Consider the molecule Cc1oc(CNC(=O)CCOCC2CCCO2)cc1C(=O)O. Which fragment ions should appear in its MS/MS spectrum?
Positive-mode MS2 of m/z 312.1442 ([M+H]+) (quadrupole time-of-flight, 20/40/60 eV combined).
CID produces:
strong (>30%): 121.0288 [C7H5O2+] 139.0396 [C7H7O3+]
medium (5-30%): 157.0866 [C8H13O3+] 174.1134 [C8H16NO3+]
weak (<5%): 79.0181 [C5H3O+] 85.0651 [C5H9O+] 93.0339 [C6H5O+]
